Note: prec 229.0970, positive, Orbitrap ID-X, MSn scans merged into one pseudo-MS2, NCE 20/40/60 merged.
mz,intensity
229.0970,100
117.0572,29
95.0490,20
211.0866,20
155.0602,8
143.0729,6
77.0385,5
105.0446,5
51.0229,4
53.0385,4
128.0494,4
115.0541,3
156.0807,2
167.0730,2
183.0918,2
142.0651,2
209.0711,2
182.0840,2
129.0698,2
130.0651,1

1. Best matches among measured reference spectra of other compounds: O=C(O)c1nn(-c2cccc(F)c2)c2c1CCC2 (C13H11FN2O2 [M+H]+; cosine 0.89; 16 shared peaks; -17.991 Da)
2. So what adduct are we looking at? [M+H]+
3. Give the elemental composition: C13H12N2O2
4. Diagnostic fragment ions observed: 77.0385 = phenyl
5. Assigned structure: O=C(O)c1nn(-c2ccccc2)c2c1CCC2
